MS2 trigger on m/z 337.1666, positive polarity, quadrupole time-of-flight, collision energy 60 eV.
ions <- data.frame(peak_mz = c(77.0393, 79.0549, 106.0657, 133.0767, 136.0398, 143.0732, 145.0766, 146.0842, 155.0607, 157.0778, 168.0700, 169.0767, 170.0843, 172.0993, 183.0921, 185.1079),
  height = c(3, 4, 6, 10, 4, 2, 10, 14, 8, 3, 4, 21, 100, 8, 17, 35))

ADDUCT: [M+H]+
FORMULA: C19H20N4O2
SMILES: Cc1ccc2[nH]c(C3CCCN3C(=O)c3cc(C4CC4)no3)nc2c1
NAME: 2-[1-(3-cyclopropyl-1,2-oxazole-5-carbonyl)pyrrolidin-2-yl]-5-methyl-1H-1,3-benzodiazole
